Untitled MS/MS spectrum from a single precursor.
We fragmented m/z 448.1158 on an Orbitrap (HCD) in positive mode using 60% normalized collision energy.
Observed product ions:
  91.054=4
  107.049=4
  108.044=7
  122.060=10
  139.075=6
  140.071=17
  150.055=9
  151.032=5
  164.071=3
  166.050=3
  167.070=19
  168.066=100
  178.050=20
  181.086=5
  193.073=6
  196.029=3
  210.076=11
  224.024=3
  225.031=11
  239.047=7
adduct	[M+H]+
neutral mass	447.1085
precursor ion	C22H23ClNO7+
fragments	225.031 C11H10ClO3+; 210.076 C10H12NO4+; 178.050 C9H8NO3+; 168.066 C8H10NO3+; 167.070 C9H11O3+; 150.055 C8H8NO2+; 140.071 C7H10NO2+; 122.060 C7H8NO+
formula	C22H22ClNO7
groups	amide; methoxy; benzene ring; aryl chloride
smiles	COc1cc(NC(=O)COc2cc3oc(=O)c(C)c(C)c3cc2Cl)cc(OC)c1OC
